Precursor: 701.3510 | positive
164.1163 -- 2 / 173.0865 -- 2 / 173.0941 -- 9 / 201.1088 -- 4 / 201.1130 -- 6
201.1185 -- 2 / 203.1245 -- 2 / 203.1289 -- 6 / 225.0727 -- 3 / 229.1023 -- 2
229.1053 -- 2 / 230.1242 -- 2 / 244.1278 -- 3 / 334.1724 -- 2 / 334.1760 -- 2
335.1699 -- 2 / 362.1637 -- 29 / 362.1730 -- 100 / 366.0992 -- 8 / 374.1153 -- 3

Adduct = [2M+Na]+
Formula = C17H21N7O
Fragments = 203.1289 C11H15N4+, 201.1130 C11H13N4+
Smiles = CC(NC(=O)Cn1nnc2ccccc21)c1nnc2n1CCCCC2
Instrument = Bruker timsTOF Pro 2
Collision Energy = 60 eV
Ccs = 256.1
